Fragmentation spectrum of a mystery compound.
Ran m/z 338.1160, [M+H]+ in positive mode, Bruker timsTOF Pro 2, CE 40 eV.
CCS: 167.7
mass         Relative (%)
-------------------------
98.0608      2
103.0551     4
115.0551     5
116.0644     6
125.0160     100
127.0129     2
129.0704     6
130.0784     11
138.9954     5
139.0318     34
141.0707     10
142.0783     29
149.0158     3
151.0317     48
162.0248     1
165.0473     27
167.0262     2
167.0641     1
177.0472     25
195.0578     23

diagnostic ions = 125.0160 = chlorobenzyl
formula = C17H20ClNO4
groups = carboxylic acid; amide; benzene ring; pyrrolidine; aryl chloride
smiles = O=C(O)C1CCN(C(=O)C2(c3ccccc3Cl)CCOCC2)C1
